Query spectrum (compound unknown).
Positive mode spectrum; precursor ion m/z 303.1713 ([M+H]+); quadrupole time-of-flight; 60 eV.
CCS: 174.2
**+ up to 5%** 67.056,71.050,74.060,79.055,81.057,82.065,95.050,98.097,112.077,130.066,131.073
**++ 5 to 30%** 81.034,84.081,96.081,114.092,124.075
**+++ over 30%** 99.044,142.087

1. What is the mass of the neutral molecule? 302.1630
2. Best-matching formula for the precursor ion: C17H23N2O3+
3. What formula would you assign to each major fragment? 142.087 C7H12NO2+; 114.092 C6H12NO+; 99.044 C5H7O2+; 96.081 C6H10N+; 84.081 C5H10N+
4. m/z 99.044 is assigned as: C5H7O2+
5. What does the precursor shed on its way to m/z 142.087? C10H11NO
6. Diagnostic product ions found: 84.081 = tetrahydropyridinium (piperidine type)
7. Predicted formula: C17H22N2O3
8. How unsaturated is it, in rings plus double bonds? 8
9. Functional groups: carboxylic acid; amide; tertiary amine; benzene ring; piperidine
10. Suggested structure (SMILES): CC1Cc2ccccc2N1C(=O)CN1CCCC(C(=O)O)C1
